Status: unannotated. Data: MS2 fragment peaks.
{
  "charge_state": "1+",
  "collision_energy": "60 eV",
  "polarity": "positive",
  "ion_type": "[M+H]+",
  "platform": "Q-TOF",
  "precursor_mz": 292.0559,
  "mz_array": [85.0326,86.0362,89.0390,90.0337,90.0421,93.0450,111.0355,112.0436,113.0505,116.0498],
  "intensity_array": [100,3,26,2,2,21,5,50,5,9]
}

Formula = C13H10FN3O2S
Smiles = N(c1ccncc1F)S(=O)(=O)c1cc(C#N)ccc1C
